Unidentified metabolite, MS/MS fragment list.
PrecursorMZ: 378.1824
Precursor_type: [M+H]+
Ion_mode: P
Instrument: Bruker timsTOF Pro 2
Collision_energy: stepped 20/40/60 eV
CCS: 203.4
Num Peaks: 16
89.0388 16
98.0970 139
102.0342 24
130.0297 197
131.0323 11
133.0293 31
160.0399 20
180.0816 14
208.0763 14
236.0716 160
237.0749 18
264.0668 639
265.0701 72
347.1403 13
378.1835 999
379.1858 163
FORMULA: C22H23N3O3
SMILES: c1cc(C(=O)NC2CCN(C)CC2)ccc1CN1C(=O)c2ccccc2C1=O
